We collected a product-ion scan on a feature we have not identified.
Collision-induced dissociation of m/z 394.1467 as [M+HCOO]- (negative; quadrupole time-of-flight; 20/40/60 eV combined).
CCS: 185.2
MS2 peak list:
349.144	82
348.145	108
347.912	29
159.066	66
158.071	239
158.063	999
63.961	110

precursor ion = C15H28N3O5S2-
formula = C14H27N3O3S2
rdbe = 3
groups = amide; sulfonamide; thioether; piperidine
smiles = C1(C)CCCN(S(=O)(=O)N2CSCC2C(=O)NC(C)(C)C)C1
